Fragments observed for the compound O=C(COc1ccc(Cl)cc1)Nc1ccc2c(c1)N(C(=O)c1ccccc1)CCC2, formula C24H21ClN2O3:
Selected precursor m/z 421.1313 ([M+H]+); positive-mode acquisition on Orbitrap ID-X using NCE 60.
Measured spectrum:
[
77.0382;6% [C6H5+]
95.0487;15% [C6H7O+]
105.0331;100% [C7H5O+]
113.0148;2% [C6H6Cl+]
134.0597;9% [C8H8NO+]
141.0098;3% [C7H6ClO+]
159.0549;3%
172.0757;2% [C11H10NO+]
173.0835;2%
187.0864;2% [C11H11N2O+]
188.0942;2% [C11H12N2O+]
237.1021;6% [C15H13N2O+]
]
